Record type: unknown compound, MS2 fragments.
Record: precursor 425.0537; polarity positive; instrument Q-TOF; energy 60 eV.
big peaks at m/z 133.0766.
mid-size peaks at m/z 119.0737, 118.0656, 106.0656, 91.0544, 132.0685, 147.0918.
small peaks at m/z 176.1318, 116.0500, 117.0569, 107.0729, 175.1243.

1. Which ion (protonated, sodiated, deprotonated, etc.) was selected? [M+H]+
2. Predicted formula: C18H21BrN2O3S
3. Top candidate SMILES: CCCN1Cc2cccc(NS(=O)(=O)c3cc(Br)cc(OC)c3)c2C1
